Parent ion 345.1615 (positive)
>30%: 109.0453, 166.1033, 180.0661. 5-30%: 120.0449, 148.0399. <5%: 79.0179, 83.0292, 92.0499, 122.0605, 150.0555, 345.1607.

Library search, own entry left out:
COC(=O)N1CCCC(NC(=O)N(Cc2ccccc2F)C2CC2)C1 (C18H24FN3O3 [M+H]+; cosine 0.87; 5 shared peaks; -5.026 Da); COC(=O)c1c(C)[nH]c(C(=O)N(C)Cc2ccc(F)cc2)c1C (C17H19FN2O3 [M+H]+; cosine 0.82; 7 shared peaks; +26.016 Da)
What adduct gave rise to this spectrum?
[M+H]+
Which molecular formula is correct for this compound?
C19H21FN2O3
Which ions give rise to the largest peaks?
180.0661 C9H10NO3+; 166.1033 C10H13FN+; 109.0453 C7H6F+
Is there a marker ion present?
109.0453 = fluorobenzyl
rdbe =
10
What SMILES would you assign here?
C(=O)(OC)c1c(C)[nH]c(C(=O)N(Cc2ccccc2F)C2CC2)c1C
Instrument:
Bruker timsTOF Pro 2
Which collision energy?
20/40/60 eV combined
Collision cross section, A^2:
181.2
